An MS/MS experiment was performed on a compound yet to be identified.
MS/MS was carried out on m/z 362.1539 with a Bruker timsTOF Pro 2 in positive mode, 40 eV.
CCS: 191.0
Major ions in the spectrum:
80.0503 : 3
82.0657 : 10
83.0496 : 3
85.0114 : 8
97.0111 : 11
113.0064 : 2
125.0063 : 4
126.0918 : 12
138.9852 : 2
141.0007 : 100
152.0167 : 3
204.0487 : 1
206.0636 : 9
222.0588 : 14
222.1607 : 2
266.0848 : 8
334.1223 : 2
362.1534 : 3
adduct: [M+H]+
formula: C18H23N3O3S
rdbe: 9
smiles: O=C(O)c1sccc1CN1CCC(Cc2nc(C3CCC3)no2)CC1
